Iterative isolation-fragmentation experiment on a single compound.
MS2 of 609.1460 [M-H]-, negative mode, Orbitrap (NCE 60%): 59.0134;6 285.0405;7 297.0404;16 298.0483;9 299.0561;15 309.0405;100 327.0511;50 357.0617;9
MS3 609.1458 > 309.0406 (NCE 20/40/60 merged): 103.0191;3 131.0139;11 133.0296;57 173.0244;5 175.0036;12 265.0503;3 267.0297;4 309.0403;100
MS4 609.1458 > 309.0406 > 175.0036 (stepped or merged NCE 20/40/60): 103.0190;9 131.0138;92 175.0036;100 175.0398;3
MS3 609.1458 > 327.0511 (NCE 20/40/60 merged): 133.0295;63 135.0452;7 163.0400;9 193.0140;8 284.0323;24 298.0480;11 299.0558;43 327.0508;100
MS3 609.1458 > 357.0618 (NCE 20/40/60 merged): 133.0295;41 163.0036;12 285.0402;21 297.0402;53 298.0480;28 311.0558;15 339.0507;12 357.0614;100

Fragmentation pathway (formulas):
C27H29O16- -(C10H20O10)-> C17H9O6- -(C8H6O2)-> C9H3O4-
C27H29O16- -(C10H18O9)-> C17H11O7-
C27H29O16- -(C9H16O8)-> C18H13O8-
1. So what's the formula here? C27H30O16
2. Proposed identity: 2''-O-beta-L-galactopyranosylorientin
3. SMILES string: c12c(O)cc(O)c(C3OC(CO)C(O)C(O)C3OC3OC(CO)C(O)C(O)C3O)c1oc(-c1ccc(O)c(O)c1)cc2=O
